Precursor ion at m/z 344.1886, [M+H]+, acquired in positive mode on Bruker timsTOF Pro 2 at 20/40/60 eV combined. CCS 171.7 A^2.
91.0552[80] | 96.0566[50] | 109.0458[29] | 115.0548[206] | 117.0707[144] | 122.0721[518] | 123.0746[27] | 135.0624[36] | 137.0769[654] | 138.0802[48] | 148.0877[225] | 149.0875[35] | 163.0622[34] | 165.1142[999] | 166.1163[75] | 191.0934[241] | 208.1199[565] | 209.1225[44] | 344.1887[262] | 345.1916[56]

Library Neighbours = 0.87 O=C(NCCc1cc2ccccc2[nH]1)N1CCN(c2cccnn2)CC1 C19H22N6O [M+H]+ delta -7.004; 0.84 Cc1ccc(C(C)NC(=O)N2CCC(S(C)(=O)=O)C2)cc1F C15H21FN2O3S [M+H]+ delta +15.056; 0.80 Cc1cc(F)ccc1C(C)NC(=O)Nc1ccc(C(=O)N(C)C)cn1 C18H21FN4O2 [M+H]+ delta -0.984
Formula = C18H22FN5O
Precursor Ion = C18H23FN5O+
Diagnostic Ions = 109.0458 = fluorobenzyl
Smiles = Cc1ccc(C(C)NC(=O)N2CCN(c3cccnn3)CC2)cc1F
Name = N-[(1R)-1-(3-fluoro-4-methylphenyl)ethyl]-4-(pyridazin-3-yl)piperazine-1-carboxamide
